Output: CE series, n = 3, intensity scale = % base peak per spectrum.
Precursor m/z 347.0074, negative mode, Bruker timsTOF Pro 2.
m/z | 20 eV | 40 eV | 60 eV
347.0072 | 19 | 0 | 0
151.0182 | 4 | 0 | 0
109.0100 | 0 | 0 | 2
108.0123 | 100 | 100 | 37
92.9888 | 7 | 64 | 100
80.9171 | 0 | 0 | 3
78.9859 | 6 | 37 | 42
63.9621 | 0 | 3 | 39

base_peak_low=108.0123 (C2H6NO2S-); base_peak_high=92.9888 (CH3NO2S-)
- Which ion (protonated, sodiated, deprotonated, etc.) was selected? [M-H]-
- Which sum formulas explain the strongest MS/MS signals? 108.0123 C2H6NO2S-; 92.9888 CH3NO2S-; 78.9859 CH3O2S-; 63.9621 O2S-
- Which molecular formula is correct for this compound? C12H17BrN2O3S
- Give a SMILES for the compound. CNS(=O)(=O)CC(=O)NC(C)Cc1ccc(Br)cc1
- Assigned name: N-[1-(4-bromophenyl)propan-2-yl]-2-(methylsulfamoyl)acetamide
